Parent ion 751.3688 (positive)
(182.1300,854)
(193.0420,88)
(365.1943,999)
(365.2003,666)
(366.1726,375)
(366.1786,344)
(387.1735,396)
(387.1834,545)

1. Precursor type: [2M+Na]+
2. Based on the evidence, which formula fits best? C21H24N4O2
3. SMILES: NC(=O)c1ccn(-c2ccc(NC(=O)C3C4CC5CC(C4)CC3C5)cc2)n1
4. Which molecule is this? 1-[4-(adamantane-2-amido)phenyl]-1H-pyrazole-3-carboxamide
5. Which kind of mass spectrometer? Bruker timsTOF Pro 2
6. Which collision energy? 40 eV
7. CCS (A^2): 273.3
